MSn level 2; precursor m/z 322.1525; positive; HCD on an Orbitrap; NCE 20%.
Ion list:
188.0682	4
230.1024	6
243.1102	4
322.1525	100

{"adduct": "[M+H]+", "formula": "C17H18F3N3", "precursor_ion": "C17H19F3N3+", "fragments": "243.1102 C12H14F3N2+; 230.1024 C11H13F3N2+; 188.0682 C9H9F3N+", "smiles": "c1ccc(C(F)(F)F)cc1N1CCN(Cc2ccncc2)CC1"}
